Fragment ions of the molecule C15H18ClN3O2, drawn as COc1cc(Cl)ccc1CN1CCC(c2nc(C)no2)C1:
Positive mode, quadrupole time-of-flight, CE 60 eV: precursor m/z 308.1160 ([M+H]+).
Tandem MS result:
m/z 125.0162 intensity 100 assignment C7H6Cl+
m/z 89.0391 intensity 27 assignment C7H5+
m/z 99.0001 intensity 12 assignment C5H4Cl+
m/z 155.0270 intensity 4 assignment C8H8ClO+
m/z 91.0539 intensity 3 assignment C7H7+
CCS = 171.9
